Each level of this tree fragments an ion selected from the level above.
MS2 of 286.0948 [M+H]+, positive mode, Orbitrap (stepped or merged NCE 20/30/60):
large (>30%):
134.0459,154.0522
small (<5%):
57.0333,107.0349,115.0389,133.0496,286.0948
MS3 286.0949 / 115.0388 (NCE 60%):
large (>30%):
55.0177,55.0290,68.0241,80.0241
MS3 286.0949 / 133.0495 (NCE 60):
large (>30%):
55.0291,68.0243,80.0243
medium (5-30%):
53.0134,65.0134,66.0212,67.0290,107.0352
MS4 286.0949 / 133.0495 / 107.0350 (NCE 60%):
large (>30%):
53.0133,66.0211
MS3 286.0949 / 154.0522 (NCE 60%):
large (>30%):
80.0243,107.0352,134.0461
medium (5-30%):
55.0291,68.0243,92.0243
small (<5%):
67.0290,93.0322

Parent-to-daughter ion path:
C10H13FN5O4+, minus C5H6FN5O gives C5H7O3+
C10H13FN5O4+, minus C5H4FN5 gives C5H9O4+
C10H13FN5O4+, minus C5H8O4 gives C5H5FN5+
FORMULA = C10H12FN5O4
SMILES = Nc1nc(F)nc2c1ncn2C1OC(CO)C(O)C1O
NAME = Fludarabine
